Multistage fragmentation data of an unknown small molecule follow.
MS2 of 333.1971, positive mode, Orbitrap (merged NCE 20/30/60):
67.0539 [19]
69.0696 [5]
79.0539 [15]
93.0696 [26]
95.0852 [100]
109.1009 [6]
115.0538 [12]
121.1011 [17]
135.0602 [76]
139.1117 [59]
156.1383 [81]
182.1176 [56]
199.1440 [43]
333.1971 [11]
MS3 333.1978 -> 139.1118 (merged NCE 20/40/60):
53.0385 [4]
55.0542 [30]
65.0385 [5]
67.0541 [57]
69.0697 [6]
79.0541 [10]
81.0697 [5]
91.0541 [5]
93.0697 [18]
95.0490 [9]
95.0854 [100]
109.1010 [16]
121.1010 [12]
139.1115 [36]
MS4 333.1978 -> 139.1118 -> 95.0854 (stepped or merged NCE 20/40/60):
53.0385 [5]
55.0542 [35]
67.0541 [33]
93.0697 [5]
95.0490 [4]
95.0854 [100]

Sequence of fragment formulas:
C19H26FN2O2+ -(C10H11FN2O)-> C9H15O+ -(C2H4O)-> C7H11+
- Adduct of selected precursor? [M+H]+
- Anyone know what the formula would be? C19H25FN2O2
- Predicted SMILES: C1CC(NC(=O)NC2CCc3c(F)cccc32)C2(C1)CCOCC2
